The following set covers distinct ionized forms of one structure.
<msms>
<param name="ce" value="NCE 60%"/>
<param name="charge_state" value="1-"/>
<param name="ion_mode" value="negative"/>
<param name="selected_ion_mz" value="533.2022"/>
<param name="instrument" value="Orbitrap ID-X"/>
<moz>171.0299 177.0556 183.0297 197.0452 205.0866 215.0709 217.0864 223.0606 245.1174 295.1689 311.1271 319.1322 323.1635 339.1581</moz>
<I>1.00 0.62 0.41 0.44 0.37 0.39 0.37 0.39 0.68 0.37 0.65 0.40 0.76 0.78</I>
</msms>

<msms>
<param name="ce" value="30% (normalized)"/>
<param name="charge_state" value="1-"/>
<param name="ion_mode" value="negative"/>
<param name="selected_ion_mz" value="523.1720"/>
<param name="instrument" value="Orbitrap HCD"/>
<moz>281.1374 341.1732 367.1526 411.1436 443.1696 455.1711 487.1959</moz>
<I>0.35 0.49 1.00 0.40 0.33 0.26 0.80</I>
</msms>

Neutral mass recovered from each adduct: 488.2040 from 533.2022 as [M+HCOO]-; 488.2026 from 523.1720 as [M+Cl]-.
FORMULA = C26H32O9
FRAGMENTS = from the [M+Cl]- precursor, 487.1959 C26H31O9-, 455.1711 C25H27O8-, 443.1696 C24H27O8-, 281.1374 C15H21O5-
SMILES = C=C1CC2C3(C)C(=C(O)C(=O)C2(C)C2(C(=O)OC)C(=O)C(C)OC(=O)C12C)C(C)(C)C(=O)CC3O
